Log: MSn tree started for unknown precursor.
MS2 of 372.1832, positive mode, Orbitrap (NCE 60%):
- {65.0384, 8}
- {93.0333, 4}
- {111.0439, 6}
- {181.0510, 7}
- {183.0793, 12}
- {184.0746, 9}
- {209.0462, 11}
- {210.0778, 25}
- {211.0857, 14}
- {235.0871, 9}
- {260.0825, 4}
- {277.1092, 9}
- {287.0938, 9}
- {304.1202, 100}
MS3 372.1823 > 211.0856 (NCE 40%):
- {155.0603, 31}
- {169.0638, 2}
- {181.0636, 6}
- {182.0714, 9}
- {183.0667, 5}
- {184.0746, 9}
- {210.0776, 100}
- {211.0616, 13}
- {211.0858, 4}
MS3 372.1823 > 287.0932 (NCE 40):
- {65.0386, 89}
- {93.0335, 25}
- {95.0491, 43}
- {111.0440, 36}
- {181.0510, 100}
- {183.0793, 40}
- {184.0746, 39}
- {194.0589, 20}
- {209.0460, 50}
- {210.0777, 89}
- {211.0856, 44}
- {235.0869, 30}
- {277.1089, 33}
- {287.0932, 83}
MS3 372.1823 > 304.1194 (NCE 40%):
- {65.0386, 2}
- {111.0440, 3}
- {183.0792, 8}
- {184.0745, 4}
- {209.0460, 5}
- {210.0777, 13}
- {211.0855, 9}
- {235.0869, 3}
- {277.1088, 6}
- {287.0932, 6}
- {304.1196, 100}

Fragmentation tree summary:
C22H22N5O+ -(C5H11N)-> C17H11N4O+
C22H22N5O+ -(C5H8)-> C17H14N5O+
Question: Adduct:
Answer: [M+H]+
Question: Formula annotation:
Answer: C22H21N5O
Question: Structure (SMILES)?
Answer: Nc1ncnc2c1c(-c1ccc(Oc3ccccc3)cc1)nn2C1CCCC1
